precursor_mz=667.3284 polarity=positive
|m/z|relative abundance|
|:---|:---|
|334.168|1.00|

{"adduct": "[2M+H]+", "neutral_mass": "333.1601", "formula": "C16H20FN5O2", "fragments": "334.168 C16H21FN5O2+", "instrument": "Bruker timsTOF Pro 2", "collision_energy": "20 eV", "ccs": "230.2"}
